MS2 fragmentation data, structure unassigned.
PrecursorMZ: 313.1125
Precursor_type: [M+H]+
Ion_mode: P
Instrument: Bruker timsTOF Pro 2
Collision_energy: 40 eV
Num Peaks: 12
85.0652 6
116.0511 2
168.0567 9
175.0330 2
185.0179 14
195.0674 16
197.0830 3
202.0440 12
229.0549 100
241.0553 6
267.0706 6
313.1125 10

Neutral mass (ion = [M+H]+): 313.1125 - 1.0073 = 312.1052 Da.
51 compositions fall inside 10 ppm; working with C16H16N4OS (+2.4 ppm; RDBE 11).
Formulas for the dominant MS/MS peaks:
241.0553 C12H9N4S+, loss of C4H8O
229.0549 C11H9N4S+, loss of C5H8O
202.0440 C10H8N3S+, loss of C6H9NO
195.0674 C11H7N4+, loss of C5H10OS
85.0652 C5H9O+, loss of C11H8N4S
Match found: C16H16N4OS / c1ccc(-n2ncc3c(SCC4CCCO4)ncnc32)cc1
